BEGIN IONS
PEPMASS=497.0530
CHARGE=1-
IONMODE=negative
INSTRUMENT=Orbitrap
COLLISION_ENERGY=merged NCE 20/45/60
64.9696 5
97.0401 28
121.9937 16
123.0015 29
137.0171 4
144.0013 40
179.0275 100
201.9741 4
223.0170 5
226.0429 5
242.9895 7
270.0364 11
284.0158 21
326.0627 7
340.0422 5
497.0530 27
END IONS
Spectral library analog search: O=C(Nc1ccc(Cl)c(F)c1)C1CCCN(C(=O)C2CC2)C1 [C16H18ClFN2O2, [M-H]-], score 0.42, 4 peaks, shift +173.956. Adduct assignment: [M-H]-. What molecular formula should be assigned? C20H20ClFN4O4S2. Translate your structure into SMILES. CCc1nc(-c2csc(S(=O)(=O)N3CCCC(C(=O)Nc4ccc(F)c(Cl)c4)C3)c2)no1.
